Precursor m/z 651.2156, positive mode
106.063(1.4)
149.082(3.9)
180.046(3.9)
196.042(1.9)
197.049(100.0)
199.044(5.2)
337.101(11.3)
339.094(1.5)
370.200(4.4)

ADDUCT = [2M+Na]+
FORMULA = C14H22N2O2S2
FRAGMENTS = 180.046 C7H11NNaOS+
SMILES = CC(C)c1nc(CS(=O)CC(=O)NC2CCCC2)cs1
INSTRUMENT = Bruker timsTOF Pro 2
COLLISION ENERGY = 60 eV
CCS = 262.5
